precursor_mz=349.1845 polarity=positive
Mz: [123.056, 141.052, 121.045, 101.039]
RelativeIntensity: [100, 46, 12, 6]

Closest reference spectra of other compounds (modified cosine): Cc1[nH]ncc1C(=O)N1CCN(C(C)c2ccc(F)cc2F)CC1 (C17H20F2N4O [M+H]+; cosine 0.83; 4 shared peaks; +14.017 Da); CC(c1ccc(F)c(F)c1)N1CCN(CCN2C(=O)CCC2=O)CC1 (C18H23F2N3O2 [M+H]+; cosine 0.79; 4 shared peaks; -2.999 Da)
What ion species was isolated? [M+H]+
Monoisotopic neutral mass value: 348.1762
State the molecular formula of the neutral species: C18H22F2N4O
Fragment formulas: 141.052 C8H7F2+; 123.056 C6H7N2O+; 101.039 C8H5+
Structure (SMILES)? Cc1c(C(=O)N2CCN(C(C)c3ccc(F)cc3F)CC2)cnn1C
Instrument: Bruker timsTOF Pro 2
Which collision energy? 40 eV
CCS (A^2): 185.0
